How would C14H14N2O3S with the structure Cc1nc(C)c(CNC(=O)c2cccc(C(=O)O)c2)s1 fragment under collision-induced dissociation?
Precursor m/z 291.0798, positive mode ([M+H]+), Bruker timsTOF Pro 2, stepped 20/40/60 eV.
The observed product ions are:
dominant	126.0378 [C6H8NS+] 149.0243 [C8H5O3+] 291.0805 [C14H15N2O3S+]
intermediate	65.0388 85.0107 114.0378 [C5H8NS+] 121.0289 [C7H5O2+] 273.0694 [C14H13N2O2S+]
minor	73.0107 93.0341 [C6H5O+] 128.0333 133.0293 [C8H5O2+]
